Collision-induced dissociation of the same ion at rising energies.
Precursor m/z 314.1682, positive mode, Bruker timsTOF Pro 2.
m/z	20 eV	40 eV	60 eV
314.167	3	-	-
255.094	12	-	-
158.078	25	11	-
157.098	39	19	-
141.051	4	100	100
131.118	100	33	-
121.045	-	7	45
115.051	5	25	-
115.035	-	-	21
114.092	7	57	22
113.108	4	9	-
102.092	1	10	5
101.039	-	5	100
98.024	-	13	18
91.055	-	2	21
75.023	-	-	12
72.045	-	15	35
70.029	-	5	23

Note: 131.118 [C6H15N2O+] is the top peak at low CE, replaced by 101.039 [C8H5+] once the energy is high.
Adduct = [M+H]+
Fragments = 255.094 C12H13F2N2O2+, 158.078 C8H10F2N+, 157.098 C7H13N2O2+, 141.051 C8H7F2+, 131.118 C6H15N2O+, 121.045 C8H6F+, 115.051 C4H7N2O2+, 115.035 C6H5F2+
Formula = C15H21F2N3O2
Smiles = CC(C)NC(=O)CCNC(=O)NCCc1cccc(F)c1F
